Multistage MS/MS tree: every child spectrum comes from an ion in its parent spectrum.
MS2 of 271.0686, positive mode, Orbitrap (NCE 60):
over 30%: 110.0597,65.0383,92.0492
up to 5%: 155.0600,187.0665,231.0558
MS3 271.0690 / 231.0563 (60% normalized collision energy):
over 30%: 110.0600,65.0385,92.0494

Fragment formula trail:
C12H10F3N2O2+, minus F2H2 gives C12H8FN2O2+
Question: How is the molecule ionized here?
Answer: [M+H]+
Question: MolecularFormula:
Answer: C12H9F3N2O2
Question: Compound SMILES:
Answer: O=C(O)c1cn(Cc2ccccn2)cc1C(F)(F)F
